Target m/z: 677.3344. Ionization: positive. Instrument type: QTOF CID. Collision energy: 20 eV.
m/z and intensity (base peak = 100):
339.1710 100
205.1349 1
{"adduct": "[2M+H]+", "formula": "C20H22N2O3", "smiles": "c1ccccc1CN1CC(CNC(=O)Cc2ccccc2O)CC1=O"}
